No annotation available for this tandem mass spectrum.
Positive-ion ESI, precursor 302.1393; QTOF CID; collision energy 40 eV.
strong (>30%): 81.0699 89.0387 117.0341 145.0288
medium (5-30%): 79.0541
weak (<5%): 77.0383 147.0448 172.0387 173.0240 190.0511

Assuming [M+H]+, what neutral mass results? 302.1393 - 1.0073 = 301.1320 Da.
We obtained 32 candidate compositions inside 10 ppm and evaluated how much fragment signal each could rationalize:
C10H19N7O2S -0.2 ppm, 100%
C17H19NO4 +2.0 ppm, 100%
C18H15N5 -2.4 ppm, 60%
C15H16FN5O -6.2 ppm, 100%
C8H18F3N7S +7.9 ppm, 78%
Candidate C17H19NO4 preferred (+2.0 ppm, RDBE 9); candidates such as C10H19N7O2S achieve the same coverage only with more heteroatom kinds.
Reading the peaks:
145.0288 C9H5O2+, loss of C8H15NO2
117.0341 C8H5O+, loss of C9H15NO3
81.0699 C6H9+, loss of C11H11NO4
79.0541 C6H7+, loss of C11H13NO4
77.0383 C6H5+, loss of C11H15NO4; phenyl
So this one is N-[1-(1-methoxycyclobutyl)ethyl]-1-oxo-1H-isochromene-3-carboxamide, C17H19NO4, with SMILES COC1(C(C)NC(=O)c2cc3ccccc3c(=O)o2)CCC1.
